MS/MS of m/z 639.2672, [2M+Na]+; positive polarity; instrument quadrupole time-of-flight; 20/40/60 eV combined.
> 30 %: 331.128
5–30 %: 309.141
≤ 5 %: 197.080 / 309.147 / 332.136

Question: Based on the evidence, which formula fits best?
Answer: C16H16N6O
Question: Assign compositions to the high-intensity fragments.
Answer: 331.128 C16H16N6NaO+, 197.080 C9H10N4Na+
Question: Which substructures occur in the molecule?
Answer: urea, benzene ring, pyridine
Question: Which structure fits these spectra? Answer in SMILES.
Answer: O=C(NCc1cccnc1)NCc1nc(-c2ccccc2)n[nH]1
